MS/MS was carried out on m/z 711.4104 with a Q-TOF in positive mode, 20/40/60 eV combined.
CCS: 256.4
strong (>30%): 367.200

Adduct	[2M+Na]+
Formula	C20H28N2O3
Fragments	367.200 C20H28N2NaO3+
Rdbe	8
